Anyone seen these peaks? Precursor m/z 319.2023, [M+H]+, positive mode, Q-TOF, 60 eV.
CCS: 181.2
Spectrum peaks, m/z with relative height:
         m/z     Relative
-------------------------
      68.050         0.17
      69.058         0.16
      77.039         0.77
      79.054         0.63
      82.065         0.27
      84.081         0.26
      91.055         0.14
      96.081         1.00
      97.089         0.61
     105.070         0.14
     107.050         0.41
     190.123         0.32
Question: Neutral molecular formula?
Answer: C18H26N2O3
Question: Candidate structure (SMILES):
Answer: O=C(CN1CCCC1COc1ccccc1)NCC1CCCO1
